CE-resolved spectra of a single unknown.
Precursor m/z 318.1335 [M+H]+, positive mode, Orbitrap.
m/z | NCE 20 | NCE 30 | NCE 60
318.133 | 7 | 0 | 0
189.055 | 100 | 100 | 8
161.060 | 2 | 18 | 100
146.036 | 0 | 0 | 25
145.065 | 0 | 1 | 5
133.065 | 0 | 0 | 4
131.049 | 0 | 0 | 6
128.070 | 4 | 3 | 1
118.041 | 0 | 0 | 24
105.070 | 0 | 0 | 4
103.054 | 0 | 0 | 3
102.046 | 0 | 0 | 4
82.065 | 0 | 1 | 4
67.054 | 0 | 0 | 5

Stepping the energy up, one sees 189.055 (C11H9O3+) lose its lead to 161.060 (C10H9O2+).
1. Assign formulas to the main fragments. 189.055 C11H9O3+; 161.060 C10H9O2+; 146.036 C9H6O2+; 118.041 C8H6O+
2. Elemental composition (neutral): C17H19NO5
3. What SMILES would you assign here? COc1ccc2c(c1)C=C(C(=O)N1CCC(C(=O)O)CC1)CO2
